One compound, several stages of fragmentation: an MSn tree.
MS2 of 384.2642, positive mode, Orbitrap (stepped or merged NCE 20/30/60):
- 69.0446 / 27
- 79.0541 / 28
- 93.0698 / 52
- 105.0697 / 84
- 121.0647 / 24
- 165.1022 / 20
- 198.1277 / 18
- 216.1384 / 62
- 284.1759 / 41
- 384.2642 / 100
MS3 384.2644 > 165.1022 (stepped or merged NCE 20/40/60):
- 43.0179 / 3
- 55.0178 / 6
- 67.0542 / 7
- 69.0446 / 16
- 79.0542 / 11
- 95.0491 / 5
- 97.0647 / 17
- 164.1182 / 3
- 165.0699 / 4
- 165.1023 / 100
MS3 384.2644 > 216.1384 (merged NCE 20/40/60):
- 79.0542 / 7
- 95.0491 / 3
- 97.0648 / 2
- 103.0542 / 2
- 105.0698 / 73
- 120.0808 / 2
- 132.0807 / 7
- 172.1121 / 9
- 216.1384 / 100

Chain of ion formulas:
C23H34N3O2+ -(C14H21NO)-> C9H13N2O+
C23H34N3O2+ -(C9H16N2O)-> C14H18NO+
- Precursor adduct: [M+H]+
- Elemental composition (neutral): C23H33N3O2
- Structure, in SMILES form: OC1CC(Cn2cccn2)CC1NCc1ccccc1COC1CCCCC1
